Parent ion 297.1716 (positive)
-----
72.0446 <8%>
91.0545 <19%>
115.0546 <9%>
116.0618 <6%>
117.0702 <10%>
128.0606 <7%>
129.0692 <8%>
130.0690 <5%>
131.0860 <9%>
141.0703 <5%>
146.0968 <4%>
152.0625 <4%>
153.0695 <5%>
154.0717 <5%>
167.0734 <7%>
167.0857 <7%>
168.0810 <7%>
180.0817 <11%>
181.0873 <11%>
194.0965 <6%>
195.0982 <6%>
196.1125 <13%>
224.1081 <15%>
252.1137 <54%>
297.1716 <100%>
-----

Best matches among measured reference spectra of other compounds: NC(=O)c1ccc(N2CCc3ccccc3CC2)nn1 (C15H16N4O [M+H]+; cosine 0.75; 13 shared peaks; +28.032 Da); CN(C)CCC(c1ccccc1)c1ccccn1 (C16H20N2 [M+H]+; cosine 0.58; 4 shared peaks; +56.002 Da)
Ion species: [M+H]+
Monoisotopic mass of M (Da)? 296.1637
Which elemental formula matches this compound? C17H20N4O
Top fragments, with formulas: 252.1137 C15H14N3O+; 131.0860 C10H11+; 117.0702 C9H9+; 115.0546 C9H7+; 91.0545 C7H7+
Elucidated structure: O=C(c1ccc(N2CCc3ccccc3CC2)nn1)N(C)C
Which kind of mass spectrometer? Bruker timsTOF Pro 2
Energy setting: 20/40/60 eV combined
CCS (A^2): 169.9
